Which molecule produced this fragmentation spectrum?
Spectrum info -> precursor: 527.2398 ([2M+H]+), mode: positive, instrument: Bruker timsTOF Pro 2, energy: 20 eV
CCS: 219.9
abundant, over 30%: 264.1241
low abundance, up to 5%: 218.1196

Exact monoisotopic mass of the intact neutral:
263.1158
Looking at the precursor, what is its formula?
C28H35N2O8+
Annotate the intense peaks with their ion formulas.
264.1241 C14H18NO4+
Formula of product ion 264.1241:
C14H18NO4+
Q: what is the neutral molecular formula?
C14H17NO4
Note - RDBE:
7
Predicted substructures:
carboxylic acid; amide; benzene ring; pyrrolidine
Structure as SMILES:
Cc1cccc(OCC(=O)N2CCCC2C(=O)O)c1
